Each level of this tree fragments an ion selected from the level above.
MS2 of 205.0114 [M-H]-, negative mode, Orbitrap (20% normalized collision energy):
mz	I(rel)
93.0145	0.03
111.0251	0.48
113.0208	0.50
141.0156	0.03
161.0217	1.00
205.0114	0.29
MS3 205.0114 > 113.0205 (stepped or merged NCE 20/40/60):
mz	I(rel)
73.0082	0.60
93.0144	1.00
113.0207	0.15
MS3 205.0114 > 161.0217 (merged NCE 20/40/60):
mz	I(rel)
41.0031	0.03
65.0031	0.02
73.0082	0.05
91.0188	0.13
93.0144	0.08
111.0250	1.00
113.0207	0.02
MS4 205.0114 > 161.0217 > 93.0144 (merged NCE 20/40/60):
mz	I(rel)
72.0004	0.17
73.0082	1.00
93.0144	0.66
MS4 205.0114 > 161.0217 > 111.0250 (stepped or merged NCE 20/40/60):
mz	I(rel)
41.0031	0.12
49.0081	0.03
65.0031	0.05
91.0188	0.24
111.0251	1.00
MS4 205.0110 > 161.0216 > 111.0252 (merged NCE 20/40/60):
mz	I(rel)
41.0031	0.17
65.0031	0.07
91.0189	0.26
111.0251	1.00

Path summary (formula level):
C8H4F3O3- -(C2HFO3)-> C6H3F2-
C8H4F3O3- -(CO2)-> C7H4F3O- -(CH2F2O)-> C6H2F-
C8H4F3O3- -(CO2)-> C7H4F3O- -(CF2)-> C6H4FO-
C8H4F3O3- -(CO2)-> C7H4F3O- -(CF2)-> C6H4FO-
Neutral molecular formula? C8H5F3O3
Proposed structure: O=C(O)c1cc(F)cc(OC(F)F)c1
Compound: 3-(difluoromethoxy)-5-fluorobenzoic acid
